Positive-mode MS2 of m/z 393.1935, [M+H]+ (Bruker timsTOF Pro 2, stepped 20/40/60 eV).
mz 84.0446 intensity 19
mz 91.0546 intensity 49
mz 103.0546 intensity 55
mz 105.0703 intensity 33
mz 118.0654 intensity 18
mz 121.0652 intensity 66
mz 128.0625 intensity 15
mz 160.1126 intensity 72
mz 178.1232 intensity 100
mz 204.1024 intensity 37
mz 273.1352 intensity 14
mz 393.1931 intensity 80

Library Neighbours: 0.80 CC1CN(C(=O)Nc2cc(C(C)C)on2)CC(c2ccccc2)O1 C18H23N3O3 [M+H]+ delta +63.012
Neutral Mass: 392.1848
Candidate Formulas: C20H29N2O4P (-0.7 ppm), C21H32Cl2F2 (+3.3 ppm), C22H24N4O3 (+3.5 ppm), C18H29FO8 (+4.0 ppm), C22H27ClF2N2 (+8.0 ppm); 89 CHNOPSFCl formulas within 10 ppm
Formula: C22H24N4O3
Fragments: 204.1024 C12H14NO2+, 178.1232 C11H16NO+, 160.1126 C11H14N+, 121.0652 C8H9O+, 105.0703 C8H9+, 103.0546 C8H7+, 91.0546 C7H7+, 84.0446 C4H6NO+
Rdbe: 13
Groups: urea, benzene ring, morpholine
Smiles: CC1CN(C(=O)NCc2nc(Cc3ccccc3)no2)CC(c2ccccc2)O1
